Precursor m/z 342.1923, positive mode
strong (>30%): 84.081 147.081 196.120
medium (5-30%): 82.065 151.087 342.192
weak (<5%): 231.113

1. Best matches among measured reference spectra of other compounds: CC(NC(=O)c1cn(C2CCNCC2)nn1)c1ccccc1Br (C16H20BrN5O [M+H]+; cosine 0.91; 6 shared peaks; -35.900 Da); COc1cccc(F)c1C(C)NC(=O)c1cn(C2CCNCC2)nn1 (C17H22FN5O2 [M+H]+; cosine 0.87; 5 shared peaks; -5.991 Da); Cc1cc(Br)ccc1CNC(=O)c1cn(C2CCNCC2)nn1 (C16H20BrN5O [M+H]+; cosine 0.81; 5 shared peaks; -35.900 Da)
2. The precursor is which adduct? [M+H]+
3. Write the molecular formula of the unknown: C18H23N5O2
4. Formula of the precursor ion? C18H24N5O2+
5. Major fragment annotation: 196.120 C8H14N5O+, 147.081 C10H11O+, 84.081 C5H10N+, 82.065 C5H8N+
6. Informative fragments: 84.081 = tetrahydropyridinium (piperidine type)
7. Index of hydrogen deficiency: 10
8. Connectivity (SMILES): COc1cccc2c1CCC2NC(=O)c1cn(C2CCNCC2)nn1
9. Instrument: Bruker timsTOF Pro 2
10. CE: 20 eV
11. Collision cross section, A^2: 202.2
